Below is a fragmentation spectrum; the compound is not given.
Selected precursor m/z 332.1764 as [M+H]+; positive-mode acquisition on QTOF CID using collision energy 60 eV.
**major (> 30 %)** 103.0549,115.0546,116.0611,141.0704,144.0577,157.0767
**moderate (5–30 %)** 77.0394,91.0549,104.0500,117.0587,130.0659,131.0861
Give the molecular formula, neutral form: C21H21N3O
Top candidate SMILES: c1(C2CC2C(=O)NCc2ncc(-c3ccccc3)[nH]2)ccccc1C
